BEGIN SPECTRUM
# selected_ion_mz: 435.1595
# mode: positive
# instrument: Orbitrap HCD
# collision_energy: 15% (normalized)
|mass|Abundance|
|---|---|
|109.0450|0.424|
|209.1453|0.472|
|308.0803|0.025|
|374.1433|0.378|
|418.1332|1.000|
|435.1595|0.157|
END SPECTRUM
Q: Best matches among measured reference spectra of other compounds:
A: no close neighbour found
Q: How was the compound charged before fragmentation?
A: [M+H]+
Q: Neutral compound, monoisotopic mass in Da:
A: 434.1521
Q: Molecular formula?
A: C21H24ClFN4O3
Q: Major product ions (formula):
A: 418.1332 C21H22ClFN3O3+, 374.1433 C20H22ClFN3O+, 209.1453 C12H18FN2+, 109.0450 C7H6F+
Q: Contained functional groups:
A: amide; tertiary amine; urea; benzene ring; piperazine; aryl fluoride; aryl chloride
Q: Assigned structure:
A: c1cc(OCC(=O)N2CCN(Cc3ccc(F)cc3)CC2C)c(NC(N)=O)cc1Cl
